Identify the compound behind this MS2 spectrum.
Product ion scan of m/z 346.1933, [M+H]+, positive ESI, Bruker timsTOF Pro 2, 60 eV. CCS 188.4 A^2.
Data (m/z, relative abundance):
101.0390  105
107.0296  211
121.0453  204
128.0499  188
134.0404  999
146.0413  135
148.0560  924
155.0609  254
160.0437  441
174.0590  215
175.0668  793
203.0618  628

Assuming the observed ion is [M+H]+, M is 346.1933 - 1.0073 = 345.1860 Da.
10 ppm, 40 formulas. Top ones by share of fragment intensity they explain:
C19H24FN3O2 +2.2 ppm, 100%
C12H21F2N9O +6.7 ppm, 63%
C14H27N5O3S +7.4 ppm, 66%
m/z 107.0296 cannot arise from C14H27N5O3S, but from C19H24FN3O2 it is readily C7H4F+.
Given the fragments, C19H24FN3O2 is the most plausible formula (+2.2 ppm; RDBE 9).
Product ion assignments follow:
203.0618 C11H8FN2O+, loss of C8H17NO
175.0668 C10H8FN2+, loss of C9H17NO2
174.0590 C10H7FN2+, loss of C9H18NO2
160.0437 C9H5FN2+, loss of C10H20NO2
155.0609 C10H7N2+, loss of C9H18FNO2
148.0560 C9H7FN+, loss of C10H18N2O2
146.0413 C9H5FN+, loss of C10H20N2O2
134.0404 C8H5FN+, loss of C11H20N2O2
107.0296 C7H4F+, loss of C12H21N3O2
Fragment-to-structure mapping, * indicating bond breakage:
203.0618 *C(=O)c1cc(-c2cnn(C)c2)ccc1F
175.0668 *c1cc(-c2cnn(C)c2)ccc1F
174.0590 *c1cc(-c2cnn(C)c2)ccc1F
160.0437 *c1cc(-c2cnn(*)c2)ccc1F
Assigned: rac-2-fluoro-N-{2-[(1R,2R)-2-hydroxycyclohexyl]ethyl}-5-(1-methyl-1H-pyrazol-4-yl)benzamide / C19H24FN3O2 / Cn1cc(-c2ccc(F)c(C(=O)NCCC3CCCCC3O)c2)cn1
Alternative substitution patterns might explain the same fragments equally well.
